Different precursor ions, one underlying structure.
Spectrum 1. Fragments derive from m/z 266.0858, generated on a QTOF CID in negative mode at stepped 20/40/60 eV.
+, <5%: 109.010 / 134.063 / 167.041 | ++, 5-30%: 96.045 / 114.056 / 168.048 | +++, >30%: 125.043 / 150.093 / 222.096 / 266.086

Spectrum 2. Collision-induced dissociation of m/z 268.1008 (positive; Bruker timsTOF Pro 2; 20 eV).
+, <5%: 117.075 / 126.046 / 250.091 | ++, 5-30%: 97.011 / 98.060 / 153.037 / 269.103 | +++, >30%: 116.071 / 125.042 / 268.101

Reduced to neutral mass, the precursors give 267.0931 from 266.0858 as [M-H]-, 267.0935 from 268.1008 as [M+H]+.
Elemental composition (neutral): C13H17NO3S
Fragment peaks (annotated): from the [M-H]- precursor, 222.096 C12H16NOS-, 150.093 C9H12NO-, 125.043 C7H9S-, 114.056 C5H8NO2-, 96.045 C5H6NO-
Which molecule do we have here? 1-[2-methyl-3-(thiophen-2-yl)propanoyl]pyrrolidine-3-carboxylic acid
Annotation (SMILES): C1CC(C(=O)O)CN1C(=O)C(C)Cc1cccs1
